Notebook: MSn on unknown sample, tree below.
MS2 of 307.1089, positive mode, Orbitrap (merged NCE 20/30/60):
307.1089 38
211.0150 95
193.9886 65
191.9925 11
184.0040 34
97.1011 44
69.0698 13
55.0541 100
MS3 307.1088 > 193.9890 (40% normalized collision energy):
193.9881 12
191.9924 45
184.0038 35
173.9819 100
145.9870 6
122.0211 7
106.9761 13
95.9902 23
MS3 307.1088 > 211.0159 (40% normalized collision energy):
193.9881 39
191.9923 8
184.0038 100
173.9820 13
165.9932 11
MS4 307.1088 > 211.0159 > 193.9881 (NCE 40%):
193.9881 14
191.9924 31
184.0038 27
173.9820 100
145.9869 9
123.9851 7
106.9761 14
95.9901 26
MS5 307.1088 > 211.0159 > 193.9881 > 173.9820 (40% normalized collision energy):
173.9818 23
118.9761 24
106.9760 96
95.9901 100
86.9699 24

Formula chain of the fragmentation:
C13H18F3N2OS+ -(C7H15N)-> C6H3F3NOS+
C13H18F3N2OS+ -(C7H12)-> C6H6F3N2OS+ -(H3N)-> C6H3F3NOS+ -(FH)-> C6H2F2NOS+
{"adduct": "[M+H]+", "formula": "C13H17F3N2OS", "smiles": "CCC1(CNC(=O)Cc2nc(C(F)(F)F)cs2)CCC1"}
